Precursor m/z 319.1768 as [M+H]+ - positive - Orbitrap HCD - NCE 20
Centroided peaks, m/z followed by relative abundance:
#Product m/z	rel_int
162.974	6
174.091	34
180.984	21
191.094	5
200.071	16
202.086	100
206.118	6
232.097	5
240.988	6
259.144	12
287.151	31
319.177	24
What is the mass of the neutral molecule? 318.1692. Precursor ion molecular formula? C16H23N4O3+. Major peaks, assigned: 287.151 C15H19N4O2+. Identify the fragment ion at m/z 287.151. C15H19N4O2+. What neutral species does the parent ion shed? CH4O (methanol) to 287.151. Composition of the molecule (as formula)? C16H22N4O3. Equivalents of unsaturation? 8. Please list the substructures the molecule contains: amide; methoxy; benzene ring. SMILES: C(=O)(NCCC)c1nnn(-c2ccc(OCC)cc2)c1COC.
